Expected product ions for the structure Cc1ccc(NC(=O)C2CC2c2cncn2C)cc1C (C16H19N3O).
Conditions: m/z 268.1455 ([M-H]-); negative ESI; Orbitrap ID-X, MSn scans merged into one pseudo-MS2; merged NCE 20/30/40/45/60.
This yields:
268.1455:100[C16H18N3O-] 120.0820:85[C8H10N-] 119.0616:18[C7H7N2-] 147.0562:11[C8H7N2O-] 81.0453:7[C4H5N2-] 104.0382:5[C6H4N2-] 106.0533:4[C6H6N2-] 121.0770:4[C7H9N2-]
